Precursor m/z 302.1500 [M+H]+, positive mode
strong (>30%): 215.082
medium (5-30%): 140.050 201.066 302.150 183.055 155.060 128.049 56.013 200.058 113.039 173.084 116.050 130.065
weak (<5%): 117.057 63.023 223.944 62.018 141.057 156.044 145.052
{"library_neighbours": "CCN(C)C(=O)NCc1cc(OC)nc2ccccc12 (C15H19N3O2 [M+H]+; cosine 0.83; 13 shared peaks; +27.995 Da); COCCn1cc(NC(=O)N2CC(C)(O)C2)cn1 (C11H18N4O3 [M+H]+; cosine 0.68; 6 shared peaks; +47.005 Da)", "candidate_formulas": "C16H19N3O3 (+0.3 ppm), C9H19N9OS (-2.0 ppm), C11H22F3N3OS (-2.8 ppm), C11H20ClN7O (+3.1 ppm), C13H20FN3O4 (-3.5 ppm); 14 CHNOPSFCl formulas within 5 ppm", "formula": "C16H19N3O3", "fragments": "215.082 C12H11N2O2+, 201.066 C11H9N2O2+, 200.058 C11H8N2O2+, 183.055 C11H7N2O+, 155.060 C10H7N2+, 140.050 C10H6N+, 128.049 C9H6N+, 56.013 C2H2NO+", "smiles": "C1CN(C(=O)NCc2cc(OC)nc3ccccc23)CCO1", "instrument": "Orbitrap ID-X, MSn scans merged into one pseudo-MS2", "collision_energy": "stepped or merged NCE 20/30/40/60"}
